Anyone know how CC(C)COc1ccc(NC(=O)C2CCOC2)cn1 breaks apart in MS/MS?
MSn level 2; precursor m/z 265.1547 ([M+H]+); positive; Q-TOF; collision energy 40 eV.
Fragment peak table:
mz  height
137.035  100
111.056  36
209.093  22
123.056  22
119.024  17
93.045  6
191.082  5
161.072  4
99.044  3
105.045  3
109.040  3
173.071  2
CCS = 168.4
